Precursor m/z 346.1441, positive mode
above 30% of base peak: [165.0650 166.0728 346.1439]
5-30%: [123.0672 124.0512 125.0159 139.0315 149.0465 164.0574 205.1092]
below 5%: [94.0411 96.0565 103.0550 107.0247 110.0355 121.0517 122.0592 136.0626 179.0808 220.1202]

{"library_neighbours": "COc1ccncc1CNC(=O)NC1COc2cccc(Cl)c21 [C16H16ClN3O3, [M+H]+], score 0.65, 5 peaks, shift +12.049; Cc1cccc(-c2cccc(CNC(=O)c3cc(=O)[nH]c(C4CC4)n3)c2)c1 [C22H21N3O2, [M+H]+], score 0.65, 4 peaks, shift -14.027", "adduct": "[M+H]+", "candidate_formulas": "C14H21ClFN5O2 (+0.1 ppm), C15H19N7OS (-1.0 ppm), C17H20ClN5O (+3.4 ppm), C17H28ClNS2 (+4.8 ppm), C12H20ClF4N5 (+7.2 ppm); 64 CHNOPSFCl formulas within 10 ppm", "formula": "C17H20ClN5O", "fragments": "166.0728 C6H8N5O+, 165.0650 C6H7N5O+, 125.0159 C7H6Cl+", "diagnostic_ions": "125.0159 = chlorobenzyl", "groups": "benzene ring; pyrazole; pyrimidine; aryl chloride", "smiles": "Cn1ncc2c(=O)[nH]c(NCC(C)(C)Cc3cccc(Cl)c3)nc21", "instrument": "Bruker timsTOF Pro 2", "collision_energy": "40 eV", "ccs": "180.3"}
